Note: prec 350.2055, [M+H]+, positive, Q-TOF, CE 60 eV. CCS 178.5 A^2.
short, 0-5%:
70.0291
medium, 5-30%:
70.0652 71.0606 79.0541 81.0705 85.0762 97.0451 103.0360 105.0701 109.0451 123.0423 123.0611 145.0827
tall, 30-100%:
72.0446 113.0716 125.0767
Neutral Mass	349.1977
Precursor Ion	C16H27F3N3O2+
Fragments	145.0827 C8H11F2+; 113.0716 C5H9N2O+; 105.0701 C8H9+; 103.0360 C5H5F2+; 97.0451 C6H6F+; 72.0446 C3H6NO+; 71.0606 C3H7N2+; 70.0652 C4H8N+
Formula	C16H26F3N3O2
Groups	amide, urea, piperazine, trifluoromethyl
Smiles	CN(C)C(=O)N1CCN(C(=O)CC2CCC(C(F)(F)F)CC2)CC1
